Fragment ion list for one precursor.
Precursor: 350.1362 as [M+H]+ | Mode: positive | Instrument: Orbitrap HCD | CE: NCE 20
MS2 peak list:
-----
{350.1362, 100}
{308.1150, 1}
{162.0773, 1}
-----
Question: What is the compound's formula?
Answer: C17H15N7O2
Question: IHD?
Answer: 14
Question: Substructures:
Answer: methoxy, benzene ring, pyridine, pyrimidine
Question: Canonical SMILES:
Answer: COc1cc2ncnc(-n3nc(-c4ccccn4)nc3N)c2cc1OC
